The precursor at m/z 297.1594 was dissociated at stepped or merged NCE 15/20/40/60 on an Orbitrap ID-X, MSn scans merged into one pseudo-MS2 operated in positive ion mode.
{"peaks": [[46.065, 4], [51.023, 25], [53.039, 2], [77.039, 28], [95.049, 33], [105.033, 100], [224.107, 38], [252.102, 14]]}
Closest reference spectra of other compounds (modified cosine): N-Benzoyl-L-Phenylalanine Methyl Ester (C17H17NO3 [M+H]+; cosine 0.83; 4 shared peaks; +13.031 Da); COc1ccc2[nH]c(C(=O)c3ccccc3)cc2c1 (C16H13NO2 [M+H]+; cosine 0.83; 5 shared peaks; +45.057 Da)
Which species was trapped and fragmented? [M+H]+
Mass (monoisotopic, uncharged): 296.1525
Formula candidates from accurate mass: C18H20N2O2 (-1.2 ppm), C13H23F3N2S (-4.3 ppm), C12H26Cl2N4 (-4.5 ppm); 12 CHNOPSFCl formulas within 5 ppm
Which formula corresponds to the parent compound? C18H20N2O2
Structure, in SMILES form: C(c1ccccc1)C(NC(=O)c1ccccc1)C(=O)NCC
